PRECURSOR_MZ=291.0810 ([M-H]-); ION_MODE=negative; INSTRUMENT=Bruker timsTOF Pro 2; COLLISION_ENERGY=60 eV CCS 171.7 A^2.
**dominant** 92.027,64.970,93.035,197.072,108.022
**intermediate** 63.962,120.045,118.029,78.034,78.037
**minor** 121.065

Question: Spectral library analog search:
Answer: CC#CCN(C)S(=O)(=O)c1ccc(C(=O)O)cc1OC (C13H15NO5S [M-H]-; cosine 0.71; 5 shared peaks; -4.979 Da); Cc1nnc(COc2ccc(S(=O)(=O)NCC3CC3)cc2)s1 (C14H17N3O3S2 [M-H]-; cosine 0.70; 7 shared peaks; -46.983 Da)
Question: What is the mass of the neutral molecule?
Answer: 292.0882
Question: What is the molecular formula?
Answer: C14H16N2O3S
Question: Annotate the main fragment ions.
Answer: 121.065 C8H9O-, 93.035 C6H5O-, 92.027 C6H4O-, 78.034 C5H4N-, 64.970 HO2S-, 63.962 O2S-
Question: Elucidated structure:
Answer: CCOc1ccc(S(=O)(=O)NCc2cccnc2)cc1
